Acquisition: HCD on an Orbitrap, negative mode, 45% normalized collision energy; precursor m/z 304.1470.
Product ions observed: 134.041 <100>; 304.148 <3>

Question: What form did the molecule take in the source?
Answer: [M-H]-
Question: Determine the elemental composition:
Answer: C16H20FN3O2
Question: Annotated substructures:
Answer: amide, tertiary amine, benzene ring, indole, morpholine, aryl fluoride
Question: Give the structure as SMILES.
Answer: O=C(NCCCN1CCOCC1)c1cc2cc(F)ccc2[nH]1
Question: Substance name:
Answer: 5-fluoro-N-(3-morpholin-4-ylpropyl)-1H-indole-2-carboxamide
